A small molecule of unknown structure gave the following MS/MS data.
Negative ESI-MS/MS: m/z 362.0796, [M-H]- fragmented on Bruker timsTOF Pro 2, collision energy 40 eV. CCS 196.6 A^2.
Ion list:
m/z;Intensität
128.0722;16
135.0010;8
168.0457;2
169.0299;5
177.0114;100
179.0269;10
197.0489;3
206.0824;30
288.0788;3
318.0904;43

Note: [M-H]- assumed; M = 362.0796 + 1.0073 = 363.0869 Da.
Mass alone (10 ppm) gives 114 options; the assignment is C18H18ClNO5, error -1.3 ppm, RDBE 10.
The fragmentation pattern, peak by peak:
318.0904 C17H17ClNO3-, loss of carbon dioxide (CO2)
206.0824 C11H12NO3-, loss of C7H5ClO2
197.0489 C12H7NO2-, loss of C6H10ClO3
179.0269 C10H8ClO-, loss of C8H9NO4
177.0114 C10H6ClO-, loss of C8H11NO4
169.0299 C11H5O2-, loss of C7H12ClNO3
128.0722 C6H10NO2-, loss of C12H7ClO3
Substructures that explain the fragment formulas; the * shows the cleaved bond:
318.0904 *CN(C(=O)c1ccc(-c2ccccc2Cl)o1)C1CCOCC1
206.0824 *CN(C(=O)c1ccc(*)o1)C1CCOCC1
179.0269 *c1ccc(-c2ccccc2Cl)o1
177.0114 *c1ccc(-c2ccccc2Cl)o1
Compound: O=C(O)CN(C(=O)c1ccc(-c2ccccc2Cl)o1)C1CCOCC1; Formula: C18H18ClNO5
